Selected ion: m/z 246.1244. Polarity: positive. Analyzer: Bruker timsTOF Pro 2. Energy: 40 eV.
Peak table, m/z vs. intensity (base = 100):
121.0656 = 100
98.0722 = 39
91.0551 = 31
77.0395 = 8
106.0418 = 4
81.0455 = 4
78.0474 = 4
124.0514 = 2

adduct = [M+H]+
candidate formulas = C8H18F3N3S (-0.9 ppm), C5H17ClFN7O (+1.7 ppm), C13H15N3O2 (+2.8 ppm), C8H16ClN7 (+6.3 ppm), C7H17F2N3O4 (-6.5 ppm); 10 CHNOPSFCl formulas within 10 ppm
formula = C13H15N3O2
smiles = c1(CC(=O)Nc2cc(C)n[nH]2)cccc(OC)c1
